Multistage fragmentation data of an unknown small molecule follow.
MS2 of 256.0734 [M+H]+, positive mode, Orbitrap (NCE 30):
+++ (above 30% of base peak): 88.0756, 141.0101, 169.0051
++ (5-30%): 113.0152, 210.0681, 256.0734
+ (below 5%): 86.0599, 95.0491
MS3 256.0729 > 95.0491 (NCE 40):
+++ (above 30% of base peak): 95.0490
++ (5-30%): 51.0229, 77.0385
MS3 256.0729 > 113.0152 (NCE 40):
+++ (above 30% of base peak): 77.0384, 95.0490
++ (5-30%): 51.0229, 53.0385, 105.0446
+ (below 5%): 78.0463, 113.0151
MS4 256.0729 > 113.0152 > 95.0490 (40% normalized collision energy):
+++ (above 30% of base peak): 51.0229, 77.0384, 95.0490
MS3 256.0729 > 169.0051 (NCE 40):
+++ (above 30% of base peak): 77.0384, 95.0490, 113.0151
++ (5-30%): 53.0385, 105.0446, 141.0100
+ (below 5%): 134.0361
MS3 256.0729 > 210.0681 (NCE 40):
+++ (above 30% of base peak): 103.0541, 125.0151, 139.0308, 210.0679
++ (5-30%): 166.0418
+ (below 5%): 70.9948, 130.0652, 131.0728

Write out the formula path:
C12H15ClNO3+ -(C6H9NO3)-> C6H6Cl+
C12H15ClNO3+ -(C4H9NO)-> C8H6ClO2+
C12H15ClNO3+ -(CH2O2)-> C11H13ClNO+
{"formula": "C12H14ClNO3", "smiles": "O=C(O)C(c1ccc(Cl)cc1)N1CCOCC1", "name": "(4-Chloro-phenyl)-morpholin-4-yl-acetic acid"}
